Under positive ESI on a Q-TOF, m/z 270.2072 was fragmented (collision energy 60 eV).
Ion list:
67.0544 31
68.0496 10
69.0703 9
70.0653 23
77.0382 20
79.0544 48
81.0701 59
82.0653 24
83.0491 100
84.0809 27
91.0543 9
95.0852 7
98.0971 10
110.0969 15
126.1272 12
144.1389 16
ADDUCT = [M+H]+
DIAGNOSTIC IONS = 70.0653 = pyrrolinium (proline/pyrrolidine immonium)
FORMULA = C15H27NO3
SMILES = CC(C)C1(CO)CCN(C(=O)CC2CCOCC2)C1
